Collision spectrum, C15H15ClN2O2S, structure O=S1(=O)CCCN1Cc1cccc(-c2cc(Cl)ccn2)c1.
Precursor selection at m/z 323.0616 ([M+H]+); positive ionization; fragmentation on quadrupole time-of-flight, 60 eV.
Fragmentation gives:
139.055 42 C11H7+
140.057 55
151.019 22
166.066 217 C12H8N+
167.073 773 C12H9N+
201.034 859
202.042 999 C12H9ClN+
CCS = 167.7
